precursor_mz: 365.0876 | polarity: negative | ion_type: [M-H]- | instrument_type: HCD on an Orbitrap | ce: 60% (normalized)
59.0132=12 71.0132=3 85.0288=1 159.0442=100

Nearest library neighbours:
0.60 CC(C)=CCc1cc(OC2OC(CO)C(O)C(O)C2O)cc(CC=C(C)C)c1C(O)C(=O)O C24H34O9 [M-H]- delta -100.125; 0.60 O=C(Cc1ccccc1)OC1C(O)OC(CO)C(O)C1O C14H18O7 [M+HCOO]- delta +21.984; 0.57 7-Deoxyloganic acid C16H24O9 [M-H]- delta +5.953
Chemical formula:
C17H18O9
How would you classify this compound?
Organooxygen compounds / Carbohydrates and carbohydrate conjugates
Annotated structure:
O=C(O)C=Cc1ccc2occc2c1OC1OC(CO)C(O)C(O)C1O
Title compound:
Isopsoralenoside
